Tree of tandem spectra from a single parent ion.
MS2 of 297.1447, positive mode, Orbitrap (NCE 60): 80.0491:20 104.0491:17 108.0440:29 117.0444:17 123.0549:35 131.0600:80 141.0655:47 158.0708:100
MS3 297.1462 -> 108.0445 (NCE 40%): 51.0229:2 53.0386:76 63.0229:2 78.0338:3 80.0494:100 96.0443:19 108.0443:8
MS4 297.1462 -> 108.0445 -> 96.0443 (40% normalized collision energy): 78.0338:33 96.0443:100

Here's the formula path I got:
C15H17N6O+ -(C9H11N5)-> C6H6NO+ -(C)-> C5H6NO+
{"adduct": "[M+H]+", "formula": "C15H16N6O", "smiles": "CCc1cc(C(=O)NCc2cccnc2-n2ccnc2)n[nH]1"}
